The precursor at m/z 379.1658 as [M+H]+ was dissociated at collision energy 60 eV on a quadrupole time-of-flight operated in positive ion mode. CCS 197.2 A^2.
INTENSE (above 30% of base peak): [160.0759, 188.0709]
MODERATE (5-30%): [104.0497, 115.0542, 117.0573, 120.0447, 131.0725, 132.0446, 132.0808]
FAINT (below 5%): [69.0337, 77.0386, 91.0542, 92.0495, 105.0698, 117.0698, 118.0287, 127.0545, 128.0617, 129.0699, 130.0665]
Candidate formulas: C22H22N2O4 (+1.5 ppm), C17H22F4N2O3 (+4.9 ppm), C19H32ClFS2 (-8.7 ppm); 103 CHNOPSFCl formulas within 10 ppm. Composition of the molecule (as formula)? C22H22N2O4. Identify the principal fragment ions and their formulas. 188.0709 C11H10NO2+; 160.0759 C10H10NO+; 132.0446 C8H6NO+; 120.0447 C7H6NO+; 117.0573 C8H7N+. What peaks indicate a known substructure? 91.0542 = benzyl/tropylium. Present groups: carboxylic acid, amide, lactam, benzene ring, pyrrolidine. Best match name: (3S,4R)-1-[4-(2-oxopyrrolidin-1-yl)benzoyl]-4-phenylpyrrolidine-3-carboxylic acid. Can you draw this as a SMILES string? O=C(O)C1CN(C(=O)c2ccc(N3CCCC3=O)cc2)CC1c1ccccc1.
